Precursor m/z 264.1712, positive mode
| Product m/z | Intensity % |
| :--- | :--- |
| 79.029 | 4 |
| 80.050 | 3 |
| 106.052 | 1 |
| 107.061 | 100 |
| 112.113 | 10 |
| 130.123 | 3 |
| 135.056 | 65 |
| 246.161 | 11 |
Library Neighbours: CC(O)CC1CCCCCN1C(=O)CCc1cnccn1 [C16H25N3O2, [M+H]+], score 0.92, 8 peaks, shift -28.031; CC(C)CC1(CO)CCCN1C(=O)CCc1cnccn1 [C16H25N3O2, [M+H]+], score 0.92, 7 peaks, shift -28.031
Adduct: [M+H]+
Formula: C14H21N3O2
Neutral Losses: H2O (water) to 246.161
Smiles: OCC1CCCCCN1C(=O)CCc1cnccn1
Instrument: Bruker timsTOF Pro 2
Collision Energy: 40 eV
Ccs: 160.0
